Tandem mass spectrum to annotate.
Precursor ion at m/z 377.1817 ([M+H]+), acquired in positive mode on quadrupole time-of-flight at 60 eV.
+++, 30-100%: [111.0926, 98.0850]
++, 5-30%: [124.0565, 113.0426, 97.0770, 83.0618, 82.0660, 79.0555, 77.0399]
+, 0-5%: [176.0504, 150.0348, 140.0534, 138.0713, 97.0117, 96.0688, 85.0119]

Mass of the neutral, [M+H]+ basis: 377.1817 - 1.0073 = 376.1744 Da
Of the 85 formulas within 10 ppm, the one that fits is C19H25FN4OS (+3.0 ppm, RDBE 9).
Fragment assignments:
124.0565 C7H7FN+, loss of C12H19N3OS
111.0926 C6H11N2+, loss of C13H15FN2OS
98.0850 C5H10N2+, loss of C14H16FN2OS
97.0770 C5H9N2+, loss of C14H17FN2OS
96.0688 C5H8N2+, loss of C14H18FN2OS
83.0618 C4H7N2+, loss of C15H19FN2OS
82.0660 C5H8N+, loss of C14H18FN3OS
Here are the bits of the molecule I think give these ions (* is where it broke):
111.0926 *CN1CCN(C*)CC1
83.0618 *N1CCN(*)CC1
Thus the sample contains N-(2-fluorophenyl)-2-(4-{[5-(propan-2-yl)-1,3-thiazol-2-yl]methyl}piperazin-1-yl)acetamide (C19H25FN4OS), drawn as CC(C)c1cnc(CN2CCN(CC(=O)Nc3ccccc3F)CC2)s1.
